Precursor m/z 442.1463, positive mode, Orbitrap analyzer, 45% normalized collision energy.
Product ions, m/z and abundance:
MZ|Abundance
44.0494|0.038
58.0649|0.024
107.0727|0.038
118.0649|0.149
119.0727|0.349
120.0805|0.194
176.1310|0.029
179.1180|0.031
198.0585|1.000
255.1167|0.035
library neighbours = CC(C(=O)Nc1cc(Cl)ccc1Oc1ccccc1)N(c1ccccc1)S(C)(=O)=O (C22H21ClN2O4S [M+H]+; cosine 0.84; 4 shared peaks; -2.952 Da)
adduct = [M+H]+
neutral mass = 441.1392
formula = C19H27N3O5S2
precursor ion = C19H28N3O5S2+
class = Benzenoids > Benzene and substituted derivatives > Sulfanilides
name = Dofetilide
smiles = CN(CCOc1ccc(NS(C)(=O)=O)cc1)CCc1ccc(NS(C)(=O)=O)cc1
